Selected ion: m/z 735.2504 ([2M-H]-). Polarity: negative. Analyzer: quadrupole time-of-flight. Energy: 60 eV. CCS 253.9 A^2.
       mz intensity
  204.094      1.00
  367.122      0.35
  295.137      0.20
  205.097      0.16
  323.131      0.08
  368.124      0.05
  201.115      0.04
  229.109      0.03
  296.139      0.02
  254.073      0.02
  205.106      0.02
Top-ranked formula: C19H17FN4O3. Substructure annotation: carboxylic acid; amide; benzene ring; aryl fluoride. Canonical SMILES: CC(C)c1nc(C(=O)Nc2ccccc2C(=O)O)nn1-c1cccc(F)c1.
